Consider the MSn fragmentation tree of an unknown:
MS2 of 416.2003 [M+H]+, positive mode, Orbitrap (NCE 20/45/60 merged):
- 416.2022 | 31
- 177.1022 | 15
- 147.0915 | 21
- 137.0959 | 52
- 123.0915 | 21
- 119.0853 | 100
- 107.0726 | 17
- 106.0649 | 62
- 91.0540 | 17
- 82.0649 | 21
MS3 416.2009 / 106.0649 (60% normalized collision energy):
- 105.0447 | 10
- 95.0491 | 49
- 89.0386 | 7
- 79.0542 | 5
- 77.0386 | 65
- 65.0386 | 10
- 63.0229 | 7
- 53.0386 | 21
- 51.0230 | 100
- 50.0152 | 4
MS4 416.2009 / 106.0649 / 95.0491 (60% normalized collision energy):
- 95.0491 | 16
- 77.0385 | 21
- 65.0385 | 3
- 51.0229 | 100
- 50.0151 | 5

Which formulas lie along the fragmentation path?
C22H30N3O3S+, minus C15H22N2O3S gives C7H8N+
Based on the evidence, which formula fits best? C22H29N3O3S. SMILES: C1CN(S(=O)(=O)c2c(C)cc(C)cc2C)CCC1C(=O)NCc1ccc(C)nc1.
